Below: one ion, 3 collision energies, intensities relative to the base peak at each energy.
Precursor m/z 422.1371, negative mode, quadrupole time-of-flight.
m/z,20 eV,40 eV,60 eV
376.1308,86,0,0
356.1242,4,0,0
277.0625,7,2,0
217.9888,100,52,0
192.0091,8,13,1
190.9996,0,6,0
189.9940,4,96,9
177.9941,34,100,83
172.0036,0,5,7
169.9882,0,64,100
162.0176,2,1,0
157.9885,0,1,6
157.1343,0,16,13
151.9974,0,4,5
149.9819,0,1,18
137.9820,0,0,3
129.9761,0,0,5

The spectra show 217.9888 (C8H3F3NOS-) as the strongest signal at low energy, with 169.9882 (C7H2F2NS-) taking its place at high energy.
So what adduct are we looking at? [M+HCOO]-. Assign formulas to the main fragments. 376.1308 C16H21F3N3O2S-, 217.9888 C8H3F3NOS-, 189.9940 C7H3F3NS-, 177.9941 C6H3F3NS-, 169.9882 C7H2F2NS-, 157.1343 C8H17N2O-, 149.9819 C7HFNS-. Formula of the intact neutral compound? C16H22F3N3O2S. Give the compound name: N-tert-butyl-2-(N-ethyl-2-{[5-(trifluoromethyl)pyridin-2-yl]sulfanyl}acetamido)acetamide. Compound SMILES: CCN(CC(=O)NC(C)(C)C)C(=O)CSc1ccc(C(F)(F)F)cn1.
